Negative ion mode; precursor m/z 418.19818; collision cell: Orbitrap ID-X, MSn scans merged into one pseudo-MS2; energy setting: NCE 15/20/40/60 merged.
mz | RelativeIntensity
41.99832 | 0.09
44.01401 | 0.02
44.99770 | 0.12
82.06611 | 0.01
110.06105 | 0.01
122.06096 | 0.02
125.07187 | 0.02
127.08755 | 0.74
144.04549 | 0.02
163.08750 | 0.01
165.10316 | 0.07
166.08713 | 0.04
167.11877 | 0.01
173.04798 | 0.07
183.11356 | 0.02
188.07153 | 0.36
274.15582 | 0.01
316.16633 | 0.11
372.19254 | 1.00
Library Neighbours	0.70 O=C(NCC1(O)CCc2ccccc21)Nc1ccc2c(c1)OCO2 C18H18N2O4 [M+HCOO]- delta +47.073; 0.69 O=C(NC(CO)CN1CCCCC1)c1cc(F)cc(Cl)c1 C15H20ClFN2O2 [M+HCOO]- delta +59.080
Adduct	[M+HCOO]-
Formula	C20H27N3O4
Groups	amide; lactam; methoxy; benzene ring; piperidine
Smiles	CCC(=O)N1CCCCC1C(=O)NC1CC(=O)N(c2cccc(OC)c2)C1
